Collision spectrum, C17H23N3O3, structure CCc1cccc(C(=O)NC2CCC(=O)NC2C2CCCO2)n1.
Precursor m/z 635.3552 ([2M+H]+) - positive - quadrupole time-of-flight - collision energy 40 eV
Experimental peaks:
abundant (> 30 %): 300.171 [C17H22N3O2+]
less abundant (5–30 %): 106.067 [C7H8N+], 151.087 [C8H11N2O+]
low abundance (≤ 5 %): 160.086 [C9H10N3+]
